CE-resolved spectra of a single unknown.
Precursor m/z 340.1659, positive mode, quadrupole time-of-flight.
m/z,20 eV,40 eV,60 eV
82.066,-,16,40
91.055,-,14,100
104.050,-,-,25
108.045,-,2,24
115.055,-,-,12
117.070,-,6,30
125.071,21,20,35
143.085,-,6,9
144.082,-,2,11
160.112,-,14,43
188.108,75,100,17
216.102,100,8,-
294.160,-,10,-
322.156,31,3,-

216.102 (C13H14NO2+) dominates at low energy and 91.055 (C7H7+) at high energy.
Adduct	[M+H]+
Formula	C19H21N3O3
Smiles	COc1ccnc(NC(=O)C(c2ccccc2)N2CCCCC2=O)c1
